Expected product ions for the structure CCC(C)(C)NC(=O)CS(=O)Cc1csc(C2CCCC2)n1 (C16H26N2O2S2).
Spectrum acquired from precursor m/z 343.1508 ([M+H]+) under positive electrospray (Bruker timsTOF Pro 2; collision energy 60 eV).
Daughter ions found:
intense	70.9954, 166.0694, 167.0772
moderate	69.0703, 84.0810, 96.0815, 98.0067, 125.0302, 134.0971, 138.0380
Collision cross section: 181.2
